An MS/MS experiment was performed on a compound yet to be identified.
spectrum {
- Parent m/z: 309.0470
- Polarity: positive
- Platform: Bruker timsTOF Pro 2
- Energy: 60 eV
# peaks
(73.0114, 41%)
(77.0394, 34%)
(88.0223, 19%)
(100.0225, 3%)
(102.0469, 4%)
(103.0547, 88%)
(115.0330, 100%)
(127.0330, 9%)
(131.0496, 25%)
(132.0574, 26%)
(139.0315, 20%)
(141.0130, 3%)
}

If [M+H]+ is correct, the neutral compound is 309.0470 - 1.0073 = 308.0397 Da.
At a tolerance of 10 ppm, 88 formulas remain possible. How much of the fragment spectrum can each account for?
C12H12N4O2S2 -1.4 ppm, 100%
C9H10F2N4O4S +2.1 ppm, 100%
C10H6F2N8S -2.3 ppm, 100%
C14H13ClN2O2S +3.6 ppm, 100%
C13H13N2O3PS +4.1 ppm, 100%
C14H13ClN2O2S or C12H12N4O2S2? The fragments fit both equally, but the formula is C14H13ClN2O2S (+3.6 ppm, RDBE 9).
Formulas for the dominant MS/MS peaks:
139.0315 C8H8Cl+, loss of C6H6N2O2S
131.0496 C9H7O+, loss of C5H7ClN2OS
127.0330 C5H7N2S+, loss of C9H7ClO2
115.0330 C4H7N2S+, loss of C10H7ClO2
103.0547 C8H7+, loss of C6H7ClN2O2S
102.0469 C8H6+, loss of C6H8ClN2O2S
77.0394 C6H5+, loss of C8H9ClN2O2S; phenyl
The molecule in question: 6-chloro-N-(5-methyl-1,3-thiazol-2-yl)-3,4-dihydro-2H-1-benzopyran-3-carboxamide (C14H13ClN2O2S), SMILES Cc1cnc(NC(=O)C2COc3ccc(Cl)cc3C2)s1.
